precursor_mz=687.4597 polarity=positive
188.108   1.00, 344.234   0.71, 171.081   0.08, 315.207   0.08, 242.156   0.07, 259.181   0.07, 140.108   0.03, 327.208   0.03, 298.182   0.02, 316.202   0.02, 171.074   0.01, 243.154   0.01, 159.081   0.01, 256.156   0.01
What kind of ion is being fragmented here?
[2M+H]+
Elemental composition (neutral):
C20H29N3O2
Substructures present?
amide, primary amine, secondary amine, benzene ring, morpholine
Enter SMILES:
CC1(C)CN(C(=O)c2ccc3c(c2)C(CN)CCC3)CC2(CNC2)O1
Which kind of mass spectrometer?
Bruker timsTOF Pro 2
Energy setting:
60 eV
Collision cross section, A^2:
274.4
